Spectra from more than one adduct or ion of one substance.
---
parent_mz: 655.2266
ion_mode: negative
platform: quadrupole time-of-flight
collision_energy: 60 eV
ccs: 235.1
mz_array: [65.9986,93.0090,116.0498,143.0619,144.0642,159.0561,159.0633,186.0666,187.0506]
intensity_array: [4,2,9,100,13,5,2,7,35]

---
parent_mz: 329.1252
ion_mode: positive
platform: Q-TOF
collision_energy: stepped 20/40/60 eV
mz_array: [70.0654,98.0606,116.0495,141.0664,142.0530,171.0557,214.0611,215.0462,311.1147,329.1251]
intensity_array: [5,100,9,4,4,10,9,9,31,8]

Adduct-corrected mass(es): 328.1169 from 655.2266 as [2M-H]-; 328.1179 from 329.1252 as [M+H]+.
{"formula": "C16H16N4O4", "fragments": "from the [M+H]+ precursor, 311.1147 C16H15N4O3+; 215.0462 C11H7N2O3+; 214.0611 C11H8N3O2+; 171.0557 C10H7N2O+; 98.0606 C5H8NO+", "name": "5-[(1-methyl-5-oxopyrrolidin-3-yl)carbamoyl]-1-phenyl-1H-pyrazole-3-carboxylic acid", "smiles": "CN1CC(NC(=O)c2cc(C(=O)O)nn2-c2ccccc2)CC1=O"}
